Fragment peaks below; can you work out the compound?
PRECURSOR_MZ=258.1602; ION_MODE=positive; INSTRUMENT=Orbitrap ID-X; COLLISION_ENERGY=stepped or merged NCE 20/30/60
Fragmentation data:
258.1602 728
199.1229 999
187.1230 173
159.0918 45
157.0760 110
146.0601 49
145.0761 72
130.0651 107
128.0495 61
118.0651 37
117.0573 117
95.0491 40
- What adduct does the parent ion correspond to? [M+H]+
- Give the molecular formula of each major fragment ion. 199.1229 C13H15N2+; 187.1230 C12H15N2+; 159.0918 C10H11N2+; 157.0760 C10H9N2+; 145.0761 C9H9N2+; 128.0495 C9H6N+
- Interpret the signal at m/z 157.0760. C10H9N2+
- The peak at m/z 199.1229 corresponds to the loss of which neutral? C2H5NO
- Give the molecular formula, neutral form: C15H19N3O
- What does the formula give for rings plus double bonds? 8
- Canonical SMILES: CC(=O)NCc1cn(-c2ccccc2)nc1C(C)C
